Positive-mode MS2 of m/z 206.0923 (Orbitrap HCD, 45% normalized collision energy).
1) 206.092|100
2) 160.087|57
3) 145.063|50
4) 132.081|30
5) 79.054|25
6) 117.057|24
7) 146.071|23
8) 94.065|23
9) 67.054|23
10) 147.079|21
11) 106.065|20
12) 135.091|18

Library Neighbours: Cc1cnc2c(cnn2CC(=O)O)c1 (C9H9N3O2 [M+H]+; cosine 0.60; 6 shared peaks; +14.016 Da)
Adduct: [M+H]+
Neutral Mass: 205.0851
Candidate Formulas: C10H11N3O2 (-0.5 ppm), C5H12ClN7 (+3.7 ppm)
Formula: C10H11N3O2
Precursor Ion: C10H12N3O2+
Fragments: 160.087 C9H10N3+; 147.079 C8H9N3+; 146.071 C8H8N3+; 145.063 C8H7N3+
Smiles: CC(C)c1ccnc2cc(C(=O)O)nn12
